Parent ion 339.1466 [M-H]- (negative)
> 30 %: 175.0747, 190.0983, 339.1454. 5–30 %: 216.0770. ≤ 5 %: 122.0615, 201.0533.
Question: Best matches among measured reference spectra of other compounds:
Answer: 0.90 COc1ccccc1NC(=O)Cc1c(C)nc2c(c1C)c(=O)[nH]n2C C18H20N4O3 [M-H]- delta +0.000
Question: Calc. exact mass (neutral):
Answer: 340.1535
Question: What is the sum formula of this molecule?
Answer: C18H20N4O3
Question: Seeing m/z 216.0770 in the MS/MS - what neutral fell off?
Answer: C7H9NO
Question: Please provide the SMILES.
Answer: COc1cccc(NC(=O)Cc2c(C)nc3c(c2C)c(=O)[nH]n3C)c1
Question: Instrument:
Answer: Bruker timsTOF Pro 2
Question: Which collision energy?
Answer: 20/40/60 eV combined
Question: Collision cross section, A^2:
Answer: 190.2
